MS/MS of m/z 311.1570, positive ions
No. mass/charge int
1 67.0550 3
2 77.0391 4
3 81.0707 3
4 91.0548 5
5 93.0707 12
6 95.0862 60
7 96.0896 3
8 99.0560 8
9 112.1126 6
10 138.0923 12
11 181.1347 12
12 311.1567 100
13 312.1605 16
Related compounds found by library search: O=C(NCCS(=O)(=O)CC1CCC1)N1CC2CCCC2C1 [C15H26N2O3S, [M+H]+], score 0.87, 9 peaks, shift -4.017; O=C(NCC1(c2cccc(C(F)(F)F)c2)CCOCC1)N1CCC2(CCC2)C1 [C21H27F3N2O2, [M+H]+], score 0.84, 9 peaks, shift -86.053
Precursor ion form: [M+H]+
So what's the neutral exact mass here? 310.1493
Which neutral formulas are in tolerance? C11H26N4O2S2 (0.0 ppm), C16H20F2N2O2 (+1.4 ppm), C19H19FN2O (+5.1 ppm), C10H23ClN6O3 (-7.4 ppm); 27 CHNOPSFCl formulas within 10 ppm
Formula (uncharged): C16H20F2N2O2
Which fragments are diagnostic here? 77.0391 = phenyl
Functional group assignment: urea, benzene ring, aryl fluoride
Title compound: 3-(cyclopropylmethyl)-N-[2-(2,4-difluorophenoxy)ethyl]azetidine-1-carboxamide
Deduced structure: O=C(NCCOc1ccc(F)cc1F)N1CC(CC2CC2)C1
Instrument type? Bruker timsTOF Pro 2
Collision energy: stepped 20/40/60 eV
CCS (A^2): 175.8
